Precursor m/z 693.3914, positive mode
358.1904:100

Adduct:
[2M+Na]+
Exact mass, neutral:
335.2009
Molecular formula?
C18H26FN3O2
Which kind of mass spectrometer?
Bruker timsTOF Pro 2
Energy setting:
40 eV
Collision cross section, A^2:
268.7
